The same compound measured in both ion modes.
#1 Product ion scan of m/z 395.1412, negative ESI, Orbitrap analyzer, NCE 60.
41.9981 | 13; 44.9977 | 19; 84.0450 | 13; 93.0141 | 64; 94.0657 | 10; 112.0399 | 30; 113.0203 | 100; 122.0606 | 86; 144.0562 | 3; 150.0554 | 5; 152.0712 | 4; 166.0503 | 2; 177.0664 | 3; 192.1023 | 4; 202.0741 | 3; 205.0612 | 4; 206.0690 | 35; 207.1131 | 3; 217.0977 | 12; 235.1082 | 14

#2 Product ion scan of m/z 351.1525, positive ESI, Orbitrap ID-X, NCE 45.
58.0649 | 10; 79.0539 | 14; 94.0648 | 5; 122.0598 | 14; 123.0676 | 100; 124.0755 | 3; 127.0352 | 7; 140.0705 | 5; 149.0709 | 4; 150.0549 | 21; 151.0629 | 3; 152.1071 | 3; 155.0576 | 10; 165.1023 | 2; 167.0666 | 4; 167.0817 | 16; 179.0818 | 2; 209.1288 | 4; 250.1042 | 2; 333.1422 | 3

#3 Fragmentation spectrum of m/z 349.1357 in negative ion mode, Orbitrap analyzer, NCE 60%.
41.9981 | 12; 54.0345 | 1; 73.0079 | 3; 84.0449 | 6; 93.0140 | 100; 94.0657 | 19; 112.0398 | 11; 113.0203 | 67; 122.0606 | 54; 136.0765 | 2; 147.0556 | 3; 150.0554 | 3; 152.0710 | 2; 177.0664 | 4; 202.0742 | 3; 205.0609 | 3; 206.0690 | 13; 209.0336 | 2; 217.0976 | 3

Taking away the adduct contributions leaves 350.1430 from 395.1412 as [M+HCOO]-, 350.1452 from 351.1525 as [M+H]+, 350.1430 from 349.1357 as [M-H]-.
{"formula": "C18H20F2N2O3", "fragments": "from the [M-H]- precursor, 206.0690 C10H10N2O3-, 122.0606 C7H8NO-, 113.0203 C6H3F2-, 94.0657 C6H8N-, 93.0140 C6H2F-", "smiles": "CCc1cc(C(=O)NC(CC)C(O)c2c(F)cccc2F)cc(=O)[nH]1"}
